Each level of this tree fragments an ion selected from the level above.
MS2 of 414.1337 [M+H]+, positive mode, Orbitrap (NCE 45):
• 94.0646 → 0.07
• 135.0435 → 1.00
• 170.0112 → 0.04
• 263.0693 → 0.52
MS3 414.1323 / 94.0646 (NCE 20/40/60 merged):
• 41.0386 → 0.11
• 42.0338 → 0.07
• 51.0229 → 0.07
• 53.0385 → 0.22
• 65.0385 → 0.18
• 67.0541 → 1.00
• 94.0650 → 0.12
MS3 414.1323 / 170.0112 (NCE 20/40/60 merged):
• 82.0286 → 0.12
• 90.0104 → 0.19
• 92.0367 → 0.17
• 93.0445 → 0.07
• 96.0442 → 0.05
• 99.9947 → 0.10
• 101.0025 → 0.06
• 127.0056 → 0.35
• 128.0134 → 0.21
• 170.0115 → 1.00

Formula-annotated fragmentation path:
C20H21ClN5O3+, minus C14H13ClN4O3 gives C6H8N+
Give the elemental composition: C20H20ClN5O3. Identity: N-[(2H-1,3-BENZODIOXOL-5-YL)METHYL]-1-{8-CHLORO-[1,2,4]TRIAZOLO[4,3-A]PYRIDIN-3-YL}PIPERIDINE-3-CARBOXAMIDE. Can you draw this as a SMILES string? O=C(NCc1ccc2c(c1)OCO2)C1CCCN(c2nnc3c(Cl)cccn23)C1.
